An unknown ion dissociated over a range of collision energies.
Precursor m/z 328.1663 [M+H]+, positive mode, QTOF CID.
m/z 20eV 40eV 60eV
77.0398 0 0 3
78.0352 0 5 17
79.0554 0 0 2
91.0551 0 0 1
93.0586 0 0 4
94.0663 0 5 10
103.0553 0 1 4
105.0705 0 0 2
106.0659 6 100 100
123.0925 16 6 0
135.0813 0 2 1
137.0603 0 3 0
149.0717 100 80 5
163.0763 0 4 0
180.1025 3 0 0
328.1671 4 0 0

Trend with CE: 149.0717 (C8H9N2O+) dominant early, 106.0659 (C7H8N+) dominant late.
Question: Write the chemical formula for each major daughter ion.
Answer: 149.0717 C8H9N2O+; 123.0925 C7H11N2+; 106.0659 C7H8N+; 94.0663 C6H8N+; 78.0352 C5H4N+
Question: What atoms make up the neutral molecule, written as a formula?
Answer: C18H21N3O3
Question: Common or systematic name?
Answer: 3-(8-methoxy-3,4-dihydro-2H-1-benzopyran-3-yl)-1-[2-(pyridin-2-yl)ethyl]urea
Question: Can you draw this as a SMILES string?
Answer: COc1cccc2c1OCC(NC(=O)NCCc1ccccn1)C2
